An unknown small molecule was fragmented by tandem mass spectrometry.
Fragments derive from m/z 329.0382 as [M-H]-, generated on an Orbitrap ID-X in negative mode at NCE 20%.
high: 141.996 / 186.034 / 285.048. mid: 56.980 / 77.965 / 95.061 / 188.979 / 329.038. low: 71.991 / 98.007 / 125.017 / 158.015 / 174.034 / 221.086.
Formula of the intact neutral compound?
C11H14N4O4S2
Give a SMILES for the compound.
Cc1n[nH]c(C)c1S(=O)(=O)NCCc1nc(C(=O)O)cs1
